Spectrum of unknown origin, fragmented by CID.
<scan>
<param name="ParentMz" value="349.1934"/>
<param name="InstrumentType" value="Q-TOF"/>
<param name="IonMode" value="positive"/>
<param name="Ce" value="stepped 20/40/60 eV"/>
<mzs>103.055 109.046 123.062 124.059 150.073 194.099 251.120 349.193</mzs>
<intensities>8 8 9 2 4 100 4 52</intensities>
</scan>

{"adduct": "[M+H]+", "formula": "C19H25FN2O3", "smiles": "O=C(C(c1ccccc1F)N1CCOCC1)N1CCC12CCOCC2", "name": "2-(2-fluorophenyl)-2-(morpholin-4-yl)-1-{7-oxa-1-azaspiro[3.5]nonan-1-yl}ethan-1-one"}
